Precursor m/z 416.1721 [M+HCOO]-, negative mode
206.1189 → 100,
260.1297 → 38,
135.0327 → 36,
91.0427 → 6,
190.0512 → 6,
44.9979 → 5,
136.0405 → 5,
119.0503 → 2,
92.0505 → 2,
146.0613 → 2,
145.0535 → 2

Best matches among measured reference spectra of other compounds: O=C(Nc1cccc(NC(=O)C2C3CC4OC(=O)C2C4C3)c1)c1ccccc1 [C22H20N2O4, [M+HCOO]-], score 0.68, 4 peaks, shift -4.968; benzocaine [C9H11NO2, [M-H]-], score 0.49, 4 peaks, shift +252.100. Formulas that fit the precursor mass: C22H29NS2 (-0.7 ppm), C13H27ClFN5O4 (+0.9 ppm), C21H25NO5 (+1.7 ppm), C13H29N3O7S (+3.4 ppm); 26 CHNOPSFCl formulas within 5 ppm. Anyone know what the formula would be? C21H25NO5. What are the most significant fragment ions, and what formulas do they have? 260.1297 C15H18NO3-, 206.1189 C12H16NO2-, 190.0512 C10H8NO3-, 135.0327 C7H5NO2-, 91.0427 C6H5N-. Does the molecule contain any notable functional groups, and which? ester, lactone, amide, benzene ring. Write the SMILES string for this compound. CCCCCOC(=O)c1ccc(NC(=O)C2C3CC4OC(=O)C2C4C3)cc1. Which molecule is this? pentyl 4-{[(2-oxohexahydro-2H-3,5-methanocyclopenta[b]furan-7-yl)carbonyl]amino}benzoate. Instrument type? Orbitrap ID-X. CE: 60% (normalized).
